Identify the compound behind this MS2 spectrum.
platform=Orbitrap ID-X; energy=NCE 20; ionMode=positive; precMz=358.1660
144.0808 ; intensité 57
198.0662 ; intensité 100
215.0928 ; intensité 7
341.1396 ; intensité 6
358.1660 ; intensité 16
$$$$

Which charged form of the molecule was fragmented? [M+H]+
Neutral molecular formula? C21H19N5O
What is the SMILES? c1(CCNC(=O)c2cccc(Nc3ncccn3)c2)c[nH]c2ccccc12
